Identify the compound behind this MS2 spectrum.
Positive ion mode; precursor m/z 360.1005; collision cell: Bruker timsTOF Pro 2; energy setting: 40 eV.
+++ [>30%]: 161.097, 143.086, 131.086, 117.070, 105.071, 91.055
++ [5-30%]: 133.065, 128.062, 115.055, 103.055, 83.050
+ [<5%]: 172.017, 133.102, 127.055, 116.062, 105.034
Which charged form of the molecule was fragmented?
[M+H]+
Uncharged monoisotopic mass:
359.0924
The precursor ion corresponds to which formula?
C19H19ClNO4+
Fragment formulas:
143.086 C11H11+, 131.086 C10H11+, 91.055 C7H7+
Annotate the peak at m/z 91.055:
C7H7+
Mass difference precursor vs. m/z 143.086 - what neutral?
C8H8ClNO4
MolecularFormula:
C19H18ClNO4
Double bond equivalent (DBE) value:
11
What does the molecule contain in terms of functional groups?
amide; benzene ring; aryl chloride
Candidate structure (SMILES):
O=C(Nc1cc2c(cc1Cl)OCO2)C1(c2ccccc2)CCOCC1
Identity:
N-(6-chloro-1,3-dioxaindan-5-yl)-4-phenyloxane-4-carboxamide
